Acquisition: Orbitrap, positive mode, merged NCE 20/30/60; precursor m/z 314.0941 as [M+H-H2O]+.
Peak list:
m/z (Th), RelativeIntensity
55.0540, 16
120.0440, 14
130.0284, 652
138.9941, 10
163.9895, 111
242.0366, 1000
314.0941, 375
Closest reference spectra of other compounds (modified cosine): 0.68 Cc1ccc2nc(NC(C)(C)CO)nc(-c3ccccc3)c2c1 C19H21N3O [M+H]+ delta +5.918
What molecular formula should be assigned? C18H18ClNO3
Major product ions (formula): 242.0366 C14H9ClNO+; 130.0284 C8H4NO+
m/z 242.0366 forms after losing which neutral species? C4H8O
Annotation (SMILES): CCC(CO)NC(=O)c1ccccc1C(=O)c1ccc(Cl)cc1
